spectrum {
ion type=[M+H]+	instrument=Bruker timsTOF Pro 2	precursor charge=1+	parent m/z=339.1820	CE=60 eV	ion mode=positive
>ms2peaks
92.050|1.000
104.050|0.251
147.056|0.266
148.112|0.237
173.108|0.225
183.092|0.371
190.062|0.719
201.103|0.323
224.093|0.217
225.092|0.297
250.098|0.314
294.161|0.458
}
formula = C19H22N4O2
smiles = Cc1cccc(C(=O)Nc2ccc(C(N)=O)c(N3CCCCC3)c2)n1
